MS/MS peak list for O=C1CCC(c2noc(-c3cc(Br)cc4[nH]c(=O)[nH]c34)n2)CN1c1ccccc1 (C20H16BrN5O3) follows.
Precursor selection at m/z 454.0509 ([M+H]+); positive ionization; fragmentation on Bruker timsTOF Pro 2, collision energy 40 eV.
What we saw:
No.,m/z,Relative intensity,Annotation
1,106.0653,1000,C7H8N+
2,113.0710,203,
3,132.0815,95,C9H10N+
4,157.0764,222,
5,199.0864,384,C12H11N2O+
6,216.1136,586,C12H14N3O+
7,238.9451,965,
CCS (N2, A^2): 189.1
